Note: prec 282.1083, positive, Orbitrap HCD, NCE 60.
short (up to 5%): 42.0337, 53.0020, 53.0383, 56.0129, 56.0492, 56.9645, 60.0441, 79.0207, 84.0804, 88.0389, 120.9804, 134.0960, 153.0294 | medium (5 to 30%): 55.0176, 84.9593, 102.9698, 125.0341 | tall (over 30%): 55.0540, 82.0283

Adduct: [M+H]+
Formula: C12H15N3O5
Smiles: O=C(O)CN(CC1CC1)C(=O)Cn1ccc(=O)[nH]c1=O
Name: 2-[N-(cyclopropylmethyl)-2-(2,4-dioxo-1,2,3,4-tetrahydropyrimidin-1-yl)acetamido]acetic acid
